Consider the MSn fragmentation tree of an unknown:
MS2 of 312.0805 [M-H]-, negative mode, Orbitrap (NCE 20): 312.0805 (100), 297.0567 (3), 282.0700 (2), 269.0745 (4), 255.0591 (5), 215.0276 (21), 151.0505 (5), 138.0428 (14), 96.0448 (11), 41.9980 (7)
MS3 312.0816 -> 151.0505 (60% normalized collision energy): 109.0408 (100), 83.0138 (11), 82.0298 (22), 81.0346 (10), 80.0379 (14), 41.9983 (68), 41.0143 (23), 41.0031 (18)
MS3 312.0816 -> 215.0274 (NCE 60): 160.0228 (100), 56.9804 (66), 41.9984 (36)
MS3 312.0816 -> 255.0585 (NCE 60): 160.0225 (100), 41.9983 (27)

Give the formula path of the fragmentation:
C16H14N3O2S- -(C9H7NS)-> C7H7N2O2-
C16H14N3O2S- -(C5H7NO)-> C11H7N2OS-
C16H14N3O2S- -(C2H3NO)-> C14H11N2OS-
Formula	C16H15N3O2S
Smiles	Cc1noc(C)c1C(=O)NCc1ccnc(-c2cccs2)c1
